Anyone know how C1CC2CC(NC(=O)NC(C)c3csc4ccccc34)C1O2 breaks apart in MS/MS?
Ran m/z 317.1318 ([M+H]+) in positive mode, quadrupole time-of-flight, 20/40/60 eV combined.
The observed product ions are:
161.043/1.000 [C10H9S+]
114.092/0.498 [C6H12NO+]
128.062/0.443
117.070/0.124
317.134/0.080 [C17H21N2O2S+]
97.065/0.059 [C6H9O+]
79.055/0.055 [C6H7+]
115.055/0.052
183.114/0.040 [C9H15N2O2+]
127.055/0.035
157.098/0.028 [C7H13N2O2+]
96.081/0.026 [C6H10N+]
77.039/0.024 [C6H5+]
Ion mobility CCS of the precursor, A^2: 169.9
